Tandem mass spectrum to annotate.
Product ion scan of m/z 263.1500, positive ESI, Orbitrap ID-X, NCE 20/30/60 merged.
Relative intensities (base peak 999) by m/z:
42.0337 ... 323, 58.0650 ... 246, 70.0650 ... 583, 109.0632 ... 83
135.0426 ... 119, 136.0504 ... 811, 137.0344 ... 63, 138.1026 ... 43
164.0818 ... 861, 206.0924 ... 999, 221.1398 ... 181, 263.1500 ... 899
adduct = [M+H]+
formula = C13H18N4O2
smiles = CCN(C(C)=O)c1ccc(NC(=O)NC2CC2)cn1
